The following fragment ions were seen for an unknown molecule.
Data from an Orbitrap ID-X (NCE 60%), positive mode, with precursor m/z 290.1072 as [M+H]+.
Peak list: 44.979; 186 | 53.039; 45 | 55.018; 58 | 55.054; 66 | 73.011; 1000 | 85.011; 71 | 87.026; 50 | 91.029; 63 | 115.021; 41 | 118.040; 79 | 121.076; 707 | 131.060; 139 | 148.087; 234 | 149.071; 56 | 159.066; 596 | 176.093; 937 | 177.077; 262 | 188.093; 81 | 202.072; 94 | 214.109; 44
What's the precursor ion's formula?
C13H16N5OS+
Neutral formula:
C13H15N5OS
Annotated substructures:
amide; thioether; pyridine
Proposed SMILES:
Cc1nc(-c2ccnc(NC(=O)CC3CSC3)c2)n[nH]1
